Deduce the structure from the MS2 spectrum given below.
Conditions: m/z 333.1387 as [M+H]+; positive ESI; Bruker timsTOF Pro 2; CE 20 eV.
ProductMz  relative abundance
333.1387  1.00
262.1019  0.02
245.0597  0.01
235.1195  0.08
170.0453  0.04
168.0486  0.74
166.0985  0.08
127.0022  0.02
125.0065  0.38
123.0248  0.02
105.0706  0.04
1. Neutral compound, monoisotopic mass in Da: 332.1307
2. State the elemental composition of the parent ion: C16H21N4O2S+
3. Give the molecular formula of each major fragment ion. 235.1195 C11H15N4O2+, 168.0486 C8H10NOS+, 166.0985 C8H12N3O+, 125.0065 C6H5OS+
4. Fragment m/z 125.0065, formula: C6H5OS+
5. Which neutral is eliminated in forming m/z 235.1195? C5H6S
6. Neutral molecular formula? C16H20N4O2S
7. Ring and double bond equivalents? 9
8. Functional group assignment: amide, aniline nitrogen, morpholine, thiophene, pyrimidine
9. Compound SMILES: CN(C)c1nccc(C2CN(C(=O)c3ccc(C)s3)CCO2)n1
